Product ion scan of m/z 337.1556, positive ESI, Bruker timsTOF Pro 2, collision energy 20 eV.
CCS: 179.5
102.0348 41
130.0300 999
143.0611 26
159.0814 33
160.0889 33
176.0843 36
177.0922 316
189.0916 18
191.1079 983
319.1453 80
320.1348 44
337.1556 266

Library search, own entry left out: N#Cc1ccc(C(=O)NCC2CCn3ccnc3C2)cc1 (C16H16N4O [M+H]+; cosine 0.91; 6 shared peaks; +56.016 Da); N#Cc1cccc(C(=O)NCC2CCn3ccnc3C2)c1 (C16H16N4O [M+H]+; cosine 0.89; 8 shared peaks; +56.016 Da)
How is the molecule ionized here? [M+H]+
Possible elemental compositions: C8H23F2N6O4P (-1.0 ppm), C20H20N2O3 (+2.8 ppm), C7H20ClF3N10 (-8.9 ppm), C13H25N2O6P (+9.8 ppm); 52 CHNOPSFCl formulas within 10 ppm
Formula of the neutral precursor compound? C20H20N2O3
Neutral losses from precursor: H2O (water) to 319.1453
Notes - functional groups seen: amide, methoxy, nitrile, benzene ring
Elucidated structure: N#Cc1ccc(C(=O)N2CC(Cc3cc(OC)cc(OC)c3)C2)cc1
